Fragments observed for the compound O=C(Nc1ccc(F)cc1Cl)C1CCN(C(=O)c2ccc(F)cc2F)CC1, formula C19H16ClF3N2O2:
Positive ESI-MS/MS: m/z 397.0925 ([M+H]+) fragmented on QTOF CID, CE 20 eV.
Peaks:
141.0151 = 30 C7H3F2O+
224.0889 = 93
252.0834 = 100 C13H12F2NO2+
397.0936 = 52 C19H17ClF3N2O2+
